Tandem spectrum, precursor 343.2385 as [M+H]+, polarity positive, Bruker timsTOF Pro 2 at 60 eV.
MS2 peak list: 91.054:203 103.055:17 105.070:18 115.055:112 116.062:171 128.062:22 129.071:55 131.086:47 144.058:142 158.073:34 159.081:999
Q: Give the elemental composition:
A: C21H30N2O2
Q: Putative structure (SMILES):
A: Cc1cc2cc(CNC3CCN(CC4CCOC4)CC3)oc2cc1C
